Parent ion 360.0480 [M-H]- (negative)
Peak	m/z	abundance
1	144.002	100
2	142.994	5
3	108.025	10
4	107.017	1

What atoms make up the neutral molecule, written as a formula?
C15H17ClFNO4S
Product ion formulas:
144.002 C6H4ClFN-, 108.025 C6H3FN-
Rings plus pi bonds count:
7
How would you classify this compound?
Sulfanilides
Substructures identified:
ester, aniline nitrogen, sulfonamide, benzene ring, aryl fluoride, aryl chloride
Propose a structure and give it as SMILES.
CCOC(=O)C1=CCCCC1S(=O)(=O)Nc1ccc(F)cc1Cl
Instrument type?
Orbitrap ID-X
Collision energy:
NCE 60%
